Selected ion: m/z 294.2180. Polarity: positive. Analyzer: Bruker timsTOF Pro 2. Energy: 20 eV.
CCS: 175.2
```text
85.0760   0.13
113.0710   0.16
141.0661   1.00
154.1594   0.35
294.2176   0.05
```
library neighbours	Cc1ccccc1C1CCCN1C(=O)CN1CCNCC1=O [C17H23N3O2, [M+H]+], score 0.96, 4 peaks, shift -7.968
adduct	[M+H]+
neutral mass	293.2103
formula	C16H27N3O2
groups	amide; lactam; secondary amine; piperidine; piperazine
name	1-[2-(4-cyclopentylpiperidin-1-yl)-2-oxoethyl]piperazin-2-one
smiles	O=C(CN1CCNCC1=O)N1CCC(C2CCCC2)CC1
